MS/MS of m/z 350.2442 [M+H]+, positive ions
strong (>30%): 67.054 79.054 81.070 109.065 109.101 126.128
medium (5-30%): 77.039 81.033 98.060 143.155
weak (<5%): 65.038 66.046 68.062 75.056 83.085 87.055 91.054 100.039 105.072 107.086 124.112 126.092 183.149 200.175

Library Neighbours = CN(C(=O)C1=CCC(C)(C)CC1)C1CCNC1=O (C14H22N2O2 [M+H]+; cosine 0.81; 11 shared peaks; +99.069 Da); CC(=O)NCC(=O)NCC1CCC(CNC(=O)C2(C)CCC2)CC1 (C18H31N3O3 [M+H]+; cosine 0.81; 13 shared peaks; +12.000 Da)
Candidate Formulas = C19H31N3O3 (+1.1 ppm), C17H33F2N3S (+1.7 ppm), C16H32FN3O4 (-2.2 ppm), C18H36ClNO3 (-4.1 ppm), C12H28FN9O2 (+5.5 ppm); 16 CHNOPSFCl formulas within 10 ppm
Formula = C19H31N3O3
Precursor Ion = C19H32N3O3+
Fragments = 126.128 C8H16N+; 109.101 C8H13+; 109.065 C7H9O+; 81.070 C6H9+; 81.033 C5H5O+; 79.054 C6H7+; 77.039 C6H5+; 67.054 C5H7+
Smiles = CC(=O)NCC(=O)NCC1CCC(CNC(=O)C2CC23CCC3)CC1
Instrument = Bruker timsTOF Pro 2
Collision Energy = 60 eV
Ccs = 184.2
